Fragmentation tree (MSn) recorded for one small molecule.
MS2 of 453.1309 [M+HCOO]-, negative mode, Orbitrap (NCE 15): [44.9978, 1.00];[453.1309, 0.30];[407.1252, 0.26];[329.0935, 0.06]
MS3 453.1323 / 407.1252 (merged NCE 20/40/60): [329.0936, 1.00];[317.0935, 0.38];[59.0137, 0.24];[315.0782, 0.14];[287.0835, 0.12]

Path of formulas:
C22H26ClO8-, minus CH2O2 gives C21H24ClO6-
1. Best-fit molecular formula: C21H25ClO6
2. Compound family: Organooxygen compounds / Carbohydrates and carbohydrate conjugates
3. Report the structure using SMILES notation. CCOc1ccc(Cc2cc(C3OC(CO)C(O)C(O)C3O)ccc2Cl)cc1
4. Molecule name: Dapagliflozin
